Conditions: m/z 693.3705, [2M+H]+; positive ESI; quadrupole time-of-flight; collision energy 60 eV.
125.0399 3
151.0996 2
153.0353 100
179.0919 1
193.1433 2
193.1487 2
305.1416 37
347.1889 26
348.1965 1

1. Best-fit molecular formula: C18H23FN4O2
2. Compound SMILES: COc1cc(C(=O)N2CCC(c3nncn3C(C)C)CC2)ccc1F
